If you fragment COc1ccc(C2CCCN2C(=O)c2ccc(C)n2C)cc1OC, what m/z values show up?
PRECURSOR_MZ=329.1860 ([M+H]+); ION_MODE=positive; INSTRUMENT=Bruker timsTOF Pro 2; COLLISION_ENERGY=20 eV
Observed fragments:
LARGE (over 30%): 122.0611
MEDIUM (5 to 30%): 191.1179, 329.1865, 165.0556
